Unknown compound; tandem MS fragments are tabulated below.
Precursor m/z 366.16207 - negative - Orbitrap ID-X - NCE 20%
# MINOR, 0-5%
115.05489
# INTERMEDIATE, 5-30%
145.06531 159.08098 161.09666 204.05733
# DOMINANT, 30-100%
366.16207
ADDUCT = [M-H]-
FORMULA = C21H22FN3O2
SMILES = Cn1c(CNC(=O)C2(c3ccccc3)CCOCC2)nc2cc(F)ccc21
